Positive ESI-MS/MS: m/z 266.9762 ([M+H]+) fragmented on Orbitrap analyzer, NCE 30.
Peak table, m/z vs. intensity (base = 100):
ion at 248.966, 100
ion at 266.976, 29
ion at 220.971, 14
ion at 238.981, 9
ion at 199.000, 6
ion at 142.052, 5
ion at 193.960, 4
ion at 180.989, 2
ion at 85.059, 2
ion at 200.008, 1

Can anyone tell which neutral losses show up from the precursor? H2O (water) to 248.966, CO (carbon monoxide) to 238.981, CH2O2 (formic acid (or H2O + CO)) to 220.971
Which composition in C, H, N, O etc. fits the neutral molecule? C10H7BrN2O2
Proposed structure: O=C(O)c1cccc(-n2cc(Br)cn2)c1
